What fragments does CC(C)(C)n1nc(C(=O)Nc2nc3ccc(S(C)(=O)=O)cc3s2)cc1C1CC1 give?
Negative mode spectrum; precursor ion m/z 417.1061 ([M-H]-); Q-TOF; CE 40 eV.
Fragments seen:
[226.9961,100];
[282.0579,2];
[338.1211,5] (C18H18N4OS-);
[361.0444,53] (C15H13N4O3S2-);
[417.1063,12] (C19H21N4O3S2-)
CCS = 215.6
